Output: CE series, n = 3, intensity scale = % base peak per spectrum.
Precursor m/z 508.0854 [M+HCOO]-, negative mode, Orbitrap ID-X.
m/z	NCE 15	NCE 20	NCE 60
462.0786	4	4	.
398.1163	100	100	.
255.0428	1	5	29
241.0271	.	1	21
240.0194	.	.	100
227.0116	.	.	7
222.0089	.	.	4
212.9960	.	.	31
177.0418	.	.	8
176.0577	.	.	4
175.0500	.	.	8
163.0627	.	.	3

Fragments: 398.1163 C20H20N3O4S-
Formula: C20H21N3O6S2
Class: Sulfanilides
Smiles: COc1ccc(N2C(=O)CCS2(=O)=O)cc1S(=O)(=O)NCCc1c[nH]c2ccccc12
